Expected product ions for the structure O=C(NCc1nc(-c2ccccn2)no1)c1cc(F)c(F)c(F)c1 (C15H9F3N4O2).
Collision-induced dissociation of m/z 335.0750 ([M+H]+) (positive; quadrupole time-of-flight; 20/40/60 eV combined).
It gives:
intense, >30%: 131.0108 [C6H2F3+], 159.0058 [C7H2F3O+], 335.0755 [C15H10F3N4O2+] | moderate, 5-30%: 78.0342 [C5H4N+], 81.0140, 105.0451, 120.0561 [C6H6N3+]
